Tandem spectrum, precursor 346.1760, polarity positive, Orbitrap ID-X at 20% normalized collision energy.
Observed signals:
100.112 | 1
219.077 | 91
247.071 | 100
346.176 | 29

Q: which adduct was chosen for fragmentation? [M+H]+
Molecular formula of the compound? C18H23N3O4
Major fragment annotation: 247.071 C12H11N2O4+; 219.077 C11H11N2O3+
What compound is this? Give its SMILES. CC1CCN(C(=O)CN2CCN(c3ccc4c(c3)OCO4)C2=O)CC1
